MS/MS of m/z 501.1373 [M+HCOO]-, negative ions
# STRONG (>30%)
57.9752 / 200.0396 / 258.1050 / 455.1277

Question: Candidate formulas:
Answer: C12H30ClFN6O5S2 (-0.2 ppm), C23H25ClN4O2S (+0.9 ppm), C19H26FN4O4PS (-1.2 ppm), C13H25FN8O5S2 (+3.9 ppm); 162 CHNOPSFCl formulas within 5 ppm
Question: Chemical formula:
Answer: C23H25ClN4O2S
Question: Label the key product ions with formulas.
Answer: 57.9752 CNS-
Question: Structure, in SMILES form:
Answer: c1ccc(C2=NC3(CCN(C)CC3)N=C2SCC(=O)Nc2ccc(OC)c(Cl)c2)cc1
Question: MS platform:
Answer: Orbitrap ID-X
Question: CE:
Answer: merged NCE 20/60
